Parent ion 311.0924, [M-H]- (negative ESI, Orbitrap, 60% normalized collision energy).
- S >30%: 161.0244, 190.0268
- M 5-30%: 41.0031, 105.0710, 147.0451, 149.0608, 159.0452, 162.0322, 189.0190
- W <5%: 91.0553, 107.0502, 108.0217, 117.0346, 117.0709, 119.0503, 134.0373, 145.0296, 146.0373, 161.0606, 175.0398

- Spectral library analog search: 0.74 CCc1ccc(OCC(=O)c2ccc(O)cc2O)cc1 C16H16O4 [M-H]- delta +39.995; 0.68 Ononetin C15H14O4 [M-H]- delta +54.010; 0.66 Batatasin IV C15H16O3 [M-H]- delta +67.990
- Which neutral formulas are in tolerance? C10H17F5O5 (+0.2 ppm), C18H16O5 (-0.3 ppm), C8H14F2N6O5 (+1.0 ppm), C11H19ClF2N4S (+3.1 ppm), C15H17FO6 (-4.0 ppm); 29 CHNOPSFCl formulas within 5 ppm
- Which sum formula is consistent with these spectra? C18H16O5
- Assign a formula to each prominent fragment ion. 190.0268 C10H6O4-, 189.0190 C10H5O4-, 161.0244 C9H5O3-, 159.0452 C10H7O2-, 149.0608 C9H9O2-, 147.0451 C9H7O2-, 105.0710 C8H9-, 41.0031 C2HO-
- Molecule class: Benzenoids > Phenols > Methoxyphenols
- Predicted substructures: lactone; phenol; methoxy; benzene ring
- Best-matching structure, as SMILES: COc1ccc(C2=CC(=O)OC2Cc2ccc(O)cc2)c(O)c1
- Name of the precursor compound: Puerol B
